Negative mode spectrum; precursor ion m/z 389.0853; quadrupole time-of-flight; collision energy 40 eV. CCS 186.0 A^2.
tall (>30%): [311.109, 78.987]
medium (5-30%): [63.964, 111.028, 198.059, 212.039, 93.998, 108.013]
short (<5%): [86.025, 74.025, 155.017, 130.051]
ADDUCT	[M-H]-
NEUTRAL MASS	390.0919
FORMULA	C15H22N2O6S2
PRECURSOR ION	C15H21N2O6S2-
FRAGMENTS	311.109 C14H19N2O4S-; 198.059 C9H12NO2S-; 111.028 C6H7S-; 108.013 C2H6NO2S-; 93.998 CH4NO2S-; 86.025 C3H4NO2-; 78.987 CH3O2S-; 63.964 O2S-
SMILES	Cc1cc(C(=O)N2CCOC(CN(CC(=O)O)S(C)(=O)=O)C2)sc1C
